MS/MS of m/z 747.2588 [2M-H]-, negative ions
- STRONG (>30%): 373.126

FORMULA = C16H26N2O4S2
PRECURSOR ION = C32H51N4O8S4-
FRAGMENTS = 373.126 C16H25N2O4S2-
RDBE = 5
INSTRUMENT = Bruker timsTOF Pro 2
COLLISION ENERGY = 40 eV
CCS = 254.3
